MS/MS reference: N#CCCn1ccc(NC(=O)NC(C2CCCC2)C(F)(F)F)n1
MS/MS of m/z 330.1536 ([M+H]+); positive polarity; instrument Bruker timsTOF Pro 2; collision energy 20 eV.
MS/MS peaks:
- S 30-100%: 168.1003 330.1541 163.0622
- M 5-30%: 137.0832 110.0355
- W 0-5%: 131.0673
